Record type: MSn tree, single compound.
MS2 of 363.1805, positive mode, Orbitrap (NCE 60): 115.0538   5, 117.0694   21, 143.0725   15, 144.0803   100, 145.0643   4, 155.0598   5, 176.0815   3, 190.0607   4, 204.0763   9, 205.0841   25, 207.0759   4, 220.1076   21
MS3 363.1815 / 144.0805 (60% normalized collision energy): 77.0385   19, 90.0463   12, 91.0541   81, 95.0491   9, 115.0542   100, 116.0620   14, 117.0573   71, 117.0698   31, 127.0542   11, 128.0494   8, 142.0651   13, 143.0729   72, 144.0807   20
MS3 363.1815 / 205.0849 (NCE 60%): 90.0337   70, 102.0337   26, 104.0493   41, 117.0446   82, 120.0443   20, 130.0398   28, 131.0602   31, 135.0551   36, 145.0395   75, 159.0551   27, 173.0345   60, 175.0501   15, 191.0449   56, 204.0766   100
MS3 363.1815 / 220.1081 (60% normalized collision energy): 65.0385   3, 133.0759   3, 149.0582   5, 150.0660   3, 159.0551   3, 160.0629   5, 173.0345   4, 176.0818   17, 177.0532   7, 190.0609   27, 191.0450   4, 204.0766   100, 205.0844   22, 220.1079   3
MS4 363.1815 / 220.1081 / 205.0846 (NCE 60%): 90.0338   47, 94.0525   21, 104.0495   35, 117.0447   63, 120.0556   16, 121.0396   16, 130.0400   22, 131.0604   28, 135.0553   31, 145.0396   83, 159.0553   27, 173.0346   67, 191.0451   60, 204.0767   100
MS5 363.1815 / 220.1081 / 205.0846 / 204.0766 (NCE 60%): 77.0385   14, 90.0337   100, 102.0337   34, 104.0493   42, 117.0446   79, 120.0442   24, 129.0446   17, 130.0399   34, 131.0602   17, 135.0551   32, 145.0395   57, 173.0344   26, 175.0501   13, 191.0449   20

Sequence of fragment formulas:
C21H23N4O2+, minus C11H13N3O2 gives C10H10N+
C21H23N4O2+, minus C11H12N gives C10H11N3O2+
C21H23N4O2+, minus C10H9N gives C11H14N3O2+, minus CH3 gives C10H11N3O2+, minus H gives C10H10N3O2+
Q: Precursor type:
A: [M+H]+
Q: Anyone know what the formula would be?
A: C21H22N4O2
Q: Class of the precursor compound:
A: Indoles and derivatives / Indoles
Q: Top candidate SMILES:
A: Cc1noc2nc(C(C)C)cc(C(=O)NCCc3c[nH]c4ccccc34)c12
